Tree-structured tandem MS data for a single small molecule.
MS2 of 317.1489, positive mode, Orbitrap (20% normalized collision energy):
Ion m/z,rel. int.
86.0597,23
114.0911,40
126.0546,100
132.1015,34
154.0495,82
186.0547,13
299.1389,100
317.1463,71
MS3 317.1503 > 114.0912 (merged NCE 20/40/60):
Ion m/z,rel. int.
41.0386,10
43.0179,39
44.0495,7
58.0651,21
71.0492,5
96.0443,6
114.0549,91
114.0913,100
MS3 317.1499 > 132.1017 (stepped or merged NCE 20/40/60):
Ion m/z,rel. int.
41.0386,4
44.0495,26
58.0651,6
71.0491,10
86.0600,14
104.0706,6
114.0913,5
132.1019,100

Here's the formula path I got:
C17H21N2O4+ -(C11H9NO3)-> C6H12NO+
C17H21N2O4+ -(C11H7NO2)-> C6H14NO2+
Adduct: [M+H]+
So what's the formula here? C17H20N2O4
2D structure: O=C(Cc1cc(-c2ccccc2)on1)N1CCOCC1CCO
